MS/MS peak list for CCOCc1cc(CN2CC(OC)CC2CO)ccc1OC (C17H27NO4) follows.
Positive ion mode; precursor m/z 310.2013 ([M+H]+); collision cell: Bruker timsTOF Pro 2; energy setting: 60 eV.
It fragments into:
• 77.039 Th, 68
• 79.054 Th, 87
• 91.055 Th, 29
• 93.070 Th, 4
• 103.055 Th, 57
• 105.070 Th, 100
• 107.086 Th, 3
• 115.055 Th, 2
• 120.057 Th, 2
• 135.081 Th, 60
